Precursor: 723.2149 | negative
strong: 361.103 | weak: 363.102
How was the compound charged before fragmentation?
[2M-H]-
Neutral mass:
362.1100
Give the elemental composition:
C18H19FN2O3S
Deduce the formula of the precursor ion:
C36H37F2N4O6S2-
Instrument:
Bruker timsTOF Pro 2
Energy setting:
20 eV
CCS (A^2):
253.4
